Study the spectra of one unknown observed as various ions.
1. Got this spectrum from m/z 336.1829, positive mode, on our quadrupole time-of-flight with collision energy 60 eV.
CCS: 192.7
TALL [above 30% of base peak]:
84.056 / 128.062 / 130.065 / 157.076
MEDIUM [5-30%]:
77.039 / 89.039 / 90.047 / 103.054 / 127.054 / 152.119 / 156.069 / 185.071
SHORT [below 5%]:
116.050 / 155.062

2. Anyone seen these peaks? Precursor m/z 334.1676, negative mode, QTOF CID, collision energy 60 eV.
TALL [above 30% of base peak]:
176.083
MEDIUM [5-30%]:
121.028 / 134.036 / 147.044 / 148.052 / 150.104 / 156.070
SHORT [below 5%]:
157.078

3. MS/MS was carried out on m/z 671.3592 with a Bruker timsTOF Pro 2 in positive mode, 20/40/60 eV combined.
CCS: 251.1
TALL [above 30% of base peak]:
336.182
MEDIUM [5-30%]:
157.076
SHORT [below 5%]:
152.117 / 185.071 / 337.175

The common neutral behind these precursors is 335.1756 from 336.1829 as [M+H]+; 335.1749 from 334.1676 as [M-H]-; 335.1760 from 671.3592 as [2M+H]+.
Formula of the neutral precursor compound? C19H21N5O
Propose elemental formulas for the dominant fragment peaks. from the [M-H]- precursor, 176.083 C9H10N3O-, 150.104 C8H12N3-, 147.044 C7H5N3O-, 134.036 C6H4N3O-, 121.028 C5H3N3O-
Q: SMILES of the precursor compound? c1cnn(-c2ccc(CC(=O)Nc3cc(C4CCCC4)[nH]n3)cc2)c1
